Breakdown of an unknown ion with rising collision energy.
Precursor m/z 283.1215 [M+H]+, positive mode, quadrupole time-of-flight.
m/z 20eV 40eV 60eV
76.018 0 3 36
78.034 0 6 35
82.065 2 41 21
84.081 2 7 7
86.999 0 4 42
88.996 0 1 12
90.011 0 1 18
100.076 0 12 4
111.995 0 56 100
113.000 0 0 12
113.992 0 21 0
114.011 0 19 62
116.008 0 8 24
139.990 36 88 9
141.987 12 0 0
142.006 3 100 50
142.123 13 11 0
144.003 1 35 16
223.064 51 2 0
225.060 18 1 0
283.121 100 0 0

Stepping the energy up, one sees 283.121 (C14H20ClN2O2+) lose its lead to 111.995 (C5H3ClN+).
Fragments: 223.064 C11H12ClN2O+; 142.123 C8H16NO+; 142.006 C6H5ClNO+; 139.990 C6H3ClNO+; 114.011 C5H5ClN+; 111.995 C5H3ClN+; 100.076 C5H10NO+; 82.065 C5H8N+
Formula: C14H19ClN2O2
Smiles: CCCOC1CCCN(C(=O)c2cncc(Cl)c2)C1
